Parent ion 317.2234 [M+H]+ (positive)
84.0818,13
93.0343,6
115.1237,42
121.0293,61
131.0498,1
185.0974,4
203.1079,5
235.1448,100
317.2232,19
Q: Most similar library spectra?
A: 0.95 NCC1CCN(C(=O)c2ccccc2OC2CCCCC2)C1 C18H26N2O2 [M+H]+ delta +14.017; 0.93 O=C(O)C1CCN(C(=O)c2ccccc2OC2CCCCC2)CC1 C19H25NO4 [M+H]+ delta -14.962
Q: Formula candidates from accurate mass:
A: C19H28N2O2 (+3.3 ppm), C14H28F4N2O (+7.4 ppm), C12H25FN8O (+8.2 ppm), C24H28 (-9.4 ppm); 13 CHNOPSFCl formulas within 10 ppm
Q: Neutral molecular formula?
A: C19H28N2O2
Q: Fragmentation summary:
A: 235.1448 C13H19N2O2+, 121.0293 C7H5O2+, 115.1237 C6H15N2+, 93.0343 C6H5O+, 84.0818 C5H10N+
Q: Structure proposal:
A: CNCC1CCN(C(=O)c2ccccc2OC2CCCCC2)C1
Q: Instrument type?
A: Bruker timsTOF Pro 2
Q: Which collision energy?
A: 20/40/60 eV combined
Q: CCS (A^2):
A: 175.5
